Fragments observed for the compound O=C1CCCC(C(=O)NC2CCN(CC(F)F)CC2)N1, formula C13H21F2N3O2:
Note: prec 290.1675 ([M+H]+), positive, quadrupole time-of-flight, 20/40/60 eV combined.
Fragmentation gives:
94.047 6
98.060 19
120.062 8
148.094 51
165.120 6
290.168 100
